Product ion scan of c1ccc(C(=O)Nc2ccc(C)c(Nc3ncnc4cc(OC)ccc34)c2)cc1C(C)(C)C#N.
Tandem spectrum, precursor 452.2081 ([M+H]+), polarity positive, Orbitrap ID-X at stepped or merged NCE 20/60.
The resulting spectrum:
[145.0648,12]
[161.0709,9]
[172.0758,31]
[221.0952,17]
[249.0900,15]
[264.1137,28]
[425.2009,7]
[436.1782,36]
[437.1851,10]
[452.2087,100]
